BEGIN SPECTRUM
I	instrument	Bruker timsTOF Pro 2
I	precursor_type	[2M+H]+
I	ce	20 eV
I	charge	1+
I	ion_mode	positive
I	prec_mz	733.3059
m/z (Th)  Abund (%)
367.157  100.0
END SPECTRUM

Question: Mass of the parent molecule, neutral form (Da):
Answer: 366.1492
Question: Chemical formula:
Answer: C20H19FN4O2
Question: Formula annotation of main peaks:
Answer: 367.157 C20H20FN4O2+
